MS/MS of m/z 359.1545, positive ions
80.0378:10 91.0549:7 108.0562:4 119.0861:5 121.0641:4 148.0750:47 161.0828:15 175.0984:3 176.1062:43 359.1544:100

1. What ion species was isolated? [M+H]+
2. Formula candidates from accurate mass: C26H18N2 (+0.6 ppm), C18H22N4O2S (+2.4 ppm), C14H22N4O7 (-4.5 ppm); 77 CHNOPSFCl formulas within 10 ppm
3. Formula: C18H22N4O2S
4. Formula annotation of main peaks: 175.0984 C9H11N4+, 161.0828 C8H9N4+, 119.0861 C9H11+, 91.0549 C7H7+
5. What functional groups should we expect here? sulfonamide, benzene ring, pyridine
6. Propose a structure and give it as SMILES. CC(C)c1ccc(S(=O)(=O)Nc2ccc3nnc(C(C)C)n3c2)cc1
7. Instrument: Bruker timsTOF Pro 2
8. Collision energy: stepped 20/40/60 eV
9. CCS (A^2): 190.8
